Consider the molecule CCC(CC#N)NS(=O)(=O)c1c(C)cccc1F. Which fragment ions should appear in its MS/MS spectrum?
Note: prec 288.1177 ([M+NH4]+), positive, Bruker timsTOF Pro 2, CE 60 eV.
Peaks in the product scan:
83.0298 [77]; 89.0398 [17]; 109.0452 [100]; 110.0428 [8]; 137.0521 [5]
Collision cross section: 164.1
